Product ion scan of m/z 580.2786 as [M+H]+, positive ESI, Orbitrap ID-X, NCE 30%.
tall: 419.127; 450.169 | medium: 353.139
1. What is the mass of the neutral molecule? 579.2725
2. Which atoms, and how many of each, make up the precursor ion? C30H39ClN7O3+
3. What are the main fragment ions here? 450.169 C24H25ClN5O2+; 419.127 C23H20ClN4O2+; 353.139 C22H17N4O+
4. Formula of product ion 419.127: C23H20ClN4O2+
5. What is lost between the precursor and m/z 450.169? C6H14N2O
6. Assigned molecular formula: C30H38ClN7O3
7. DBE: 15
8. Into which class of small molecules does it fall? Benzene and substituted derivatives
9. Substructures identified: amide; alcohol; methoxy; tertiary amine; aniline nitrogen; benzene ring; piperazine
10. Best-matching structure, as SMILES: CNC(=O)c1ccccc1Nc1nc(Nc2ccc3c(c2OC)CCCC(N2CCN(CCO)CC2)C3)ncc1Cl
